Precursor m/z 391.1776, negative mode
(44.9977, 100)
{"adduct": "[M+HCOO]-", "candidate_formulas": "C21H22N4O (+0.1 ppm), C18H31FOS2 (-1.8 ppm), C9H25F2N8O2P (-3.5 ppm), C11H28FN4O5P (+3.6 ppm); 23 CHNOPSFCl formulas within 5 ppm", "formula": "C21H22N4O", "smiles": "Cc1ccccc1C1CC(N(C(=O)c2cnc3nccn3c2)C2CC2)C1", "instrument": "Orbitrap ID-X", "collision_energy": "NCE 60%"}
